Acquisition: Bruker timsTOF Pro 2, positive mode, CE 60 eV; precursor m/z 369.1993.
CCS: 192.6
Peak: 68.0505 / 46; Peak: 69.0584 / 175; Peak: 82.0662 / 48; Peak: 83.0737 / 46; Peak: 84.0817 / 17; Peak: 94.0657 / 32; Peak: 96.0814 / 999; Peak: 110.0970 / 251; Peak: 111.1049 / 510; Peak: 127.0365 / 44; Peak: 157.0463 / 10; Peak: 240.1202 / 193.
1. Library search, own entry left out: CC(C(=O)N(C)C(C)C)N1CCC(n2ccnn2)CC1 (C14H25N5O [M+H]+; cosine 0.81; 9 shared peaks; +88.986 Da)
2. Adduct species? [M+H]+
3. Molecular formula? C19H26F2N2O3
4. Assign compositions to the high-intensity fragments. 240.1202 C13H16F2NO+, 111.1049 C7H13N+, 110.0970 C7H12N+, 96.0814 C6H10N+, 83.0737 C5H9N+, 82.0662 C5H8N+, 69.0584 C4H7N+, 68.0505 C4H6N+
5. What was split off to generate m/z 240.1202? C6H11NO2
6. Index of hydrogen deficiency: 7
7. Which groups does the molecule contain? amide; tertiary amine; benzene ring; piperidine; aryl fluoride
8. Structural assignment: CC(C(=O)NCC1CCCO1)N1CCC(Oc2ccc(F)cc2F)CC1
